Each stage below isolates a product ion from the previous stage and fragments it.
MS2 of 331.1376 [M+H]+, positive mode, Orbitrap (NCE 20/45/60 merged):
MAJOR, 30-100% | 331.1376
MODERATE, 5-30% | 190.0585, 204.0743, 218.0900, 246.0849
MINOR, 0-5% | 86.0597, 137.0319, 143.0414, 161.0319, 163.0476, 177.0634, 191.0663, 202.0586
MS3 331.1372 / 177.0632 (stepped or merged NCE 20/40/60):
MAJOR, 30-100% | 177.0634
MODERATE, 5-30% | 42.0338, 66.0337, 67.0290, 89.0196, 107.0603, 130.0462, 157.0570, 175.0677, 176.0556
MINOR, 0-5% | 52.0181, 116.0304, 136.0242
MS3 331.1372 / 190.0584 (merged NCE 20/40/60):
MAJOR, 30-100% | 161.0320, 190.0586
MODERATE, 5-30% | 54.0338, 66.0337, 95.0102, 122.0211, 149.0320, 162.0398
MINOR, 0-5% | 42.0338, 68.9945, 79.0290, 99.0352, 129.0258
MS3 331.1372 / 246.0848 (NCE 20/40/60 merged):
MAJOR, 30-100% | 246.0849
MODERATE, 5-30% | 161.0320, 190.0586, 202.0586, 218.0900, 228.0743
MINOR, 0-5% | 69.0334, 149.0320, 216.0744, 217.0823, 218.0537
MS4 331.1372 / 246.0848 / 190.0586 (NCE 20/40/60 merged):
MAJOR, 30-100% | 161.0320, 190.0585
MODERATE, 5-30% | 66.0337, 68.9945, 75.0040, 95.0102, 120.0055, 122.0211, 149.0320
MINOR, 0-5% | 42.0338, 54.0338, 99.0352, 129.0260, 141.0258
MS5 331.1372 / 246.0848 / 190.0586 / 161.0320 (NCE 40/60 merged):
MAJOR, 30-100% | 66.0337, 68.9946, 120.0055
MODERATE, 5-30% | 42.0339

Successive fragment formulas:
C14H18F3N4O2+, minus C7H11NO2 gives C7H7F3N3+
C14H18F3N4O2+, minus C4H7NO gives C10H11F3N3O+, minus C3H4O gives C7H7F3N3+, minus CH3N gives C6H4F3N2+
Give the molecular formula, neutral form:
C14H17F3N4O2
Structure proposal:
n1c(N2CCOC(C(=O)NC3CC3)C2)cc(C(F)(F)F)nc1C
